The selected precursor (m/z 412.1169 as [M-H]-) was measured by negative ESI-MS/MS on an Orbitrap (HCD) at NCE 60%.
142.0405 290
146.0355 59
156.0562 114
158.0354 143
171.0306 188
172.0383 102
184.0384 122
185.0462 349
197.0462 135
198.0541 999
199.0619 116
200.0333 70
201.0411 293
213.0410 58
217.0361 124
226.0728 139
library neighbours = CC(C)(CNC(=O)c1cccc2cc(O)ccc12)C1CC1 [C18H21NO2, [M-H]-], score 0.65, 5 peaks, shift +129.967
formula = C20H20ClN5O3
smiles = c1c([N+](=O)[O-])c(N2CCN(C(C)c3ccccc3Cl)CC2)cc2nc[nH]c(=O)c12
